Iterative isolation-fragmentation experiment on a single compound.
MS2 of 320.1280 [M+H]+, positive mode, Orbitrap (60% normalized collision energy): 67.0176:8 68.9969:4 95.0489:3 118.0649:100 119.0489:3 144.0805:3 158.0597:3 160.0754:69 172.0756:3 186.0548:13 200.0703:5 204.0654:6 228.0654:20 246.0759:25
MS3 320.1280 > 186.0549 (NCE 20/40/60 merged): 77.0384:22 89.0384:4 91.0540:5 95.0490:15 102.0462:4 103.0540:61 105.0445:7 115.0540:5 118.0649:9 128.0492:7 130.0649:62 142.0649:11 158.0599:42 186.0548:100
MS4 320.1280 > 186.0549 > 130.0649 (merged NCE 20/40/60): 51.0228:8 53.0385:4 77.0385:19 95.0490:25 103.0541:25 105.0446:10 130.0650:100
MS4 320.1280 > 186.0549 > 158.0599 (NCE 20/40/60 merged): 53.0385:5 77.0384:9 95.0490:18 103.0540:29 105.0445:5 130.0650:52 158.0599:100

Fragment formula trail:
C20H18NO3+ -(C9H10O)-> C11H8NO2+ -(C2O2)-> C9H8N+
C20H18NO3+ -(C9H10O)-> C11H8NO2+ -(CO)-> C10H8NO+
Q: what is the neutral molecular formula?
C20H17NO3
Assigned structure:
c1(-c2ccc(C)cc2)c(C(C)=O)c(O)cc(=O)n1-c1ccccc1
